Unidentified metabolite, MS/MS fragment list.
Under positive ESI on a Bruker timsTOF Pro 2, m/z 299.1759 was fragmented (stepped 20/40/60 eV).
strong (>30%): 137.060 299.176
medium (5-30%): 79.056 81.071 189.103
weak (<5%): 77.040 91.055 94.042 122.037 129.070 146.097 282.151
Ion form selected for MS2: [M+H]+
Give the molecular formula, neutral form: C18H22N2O2
Structure, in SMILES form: CCc1oc(C(=O)N2CC(N)C(c3ccccc3)C2)cc1C
